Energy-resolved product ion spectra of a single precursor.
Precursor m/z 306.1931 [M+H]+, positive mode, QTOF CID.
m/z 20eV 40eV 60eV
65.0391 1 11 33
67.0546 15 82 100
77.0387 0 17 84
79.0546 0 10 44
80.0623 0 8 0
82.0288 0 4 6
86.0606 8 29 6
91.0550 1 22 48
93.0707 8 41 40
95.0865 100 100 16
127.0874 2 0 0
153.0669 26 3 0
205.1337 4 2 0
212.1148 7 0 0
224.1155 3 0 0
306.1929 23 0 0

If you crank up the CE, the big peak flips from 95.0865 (C7H11+) to 67.0546 (C5H7+).
FORMULA: C15H23N5O2
SMILES: CN(C)C(=O)Cn1cc(C(=O)N(C)C(C2CC2)C2CC2)nn1
